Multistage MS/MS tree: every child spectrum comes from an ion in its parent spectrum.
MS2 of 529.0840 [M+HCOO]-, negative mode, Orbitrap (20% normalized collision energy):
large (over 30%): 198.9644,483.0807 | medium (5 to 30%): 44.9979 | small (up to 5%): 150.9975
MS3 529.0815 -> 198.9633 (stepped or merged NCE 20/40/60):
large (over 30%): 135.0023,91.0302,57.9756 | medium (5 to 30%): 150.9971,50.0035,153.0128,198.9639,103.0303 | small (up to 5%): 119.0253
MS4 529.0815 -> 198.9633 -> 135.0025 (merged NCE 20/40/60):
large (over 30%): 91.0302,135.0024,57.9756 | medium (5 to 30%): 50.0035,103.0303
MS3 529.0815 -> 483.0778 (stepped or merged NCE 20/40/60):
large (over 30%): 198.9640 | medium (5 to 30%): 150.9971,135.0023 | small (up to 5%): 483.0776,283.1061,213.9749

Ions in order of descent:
C21H20F3N4O5S2- -(CH2O2)-> C20H18F3N4O3S2-
Q: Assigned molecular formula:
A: C20H19F3N4O3S2
Q: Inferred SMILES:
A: O=C(NCc1cccc(C(F)(F)F)c1)C1CCN(S(=O)(=O)c2cccc3nsnc23)CC1
